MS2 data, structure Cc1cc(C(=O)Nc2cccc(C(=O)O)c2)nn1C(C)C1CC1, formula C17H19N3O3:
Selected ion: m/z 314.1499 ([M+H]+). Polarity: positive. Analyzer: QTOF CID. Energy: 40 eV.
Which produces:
m/e: 109.0400, 120.0449, 177.1033, 92.0498, 228.0776, 149.1082, 94.0663
RelativeIntensity: 100, 15, 12, 8, 3, 3, 2
annotation: C5H5N2O+, C7H6NO+, C10H13N2O+, C6H6N+, C12H10N3O2+, C9H13N2+, C6H8N+
Collision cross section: 181.4
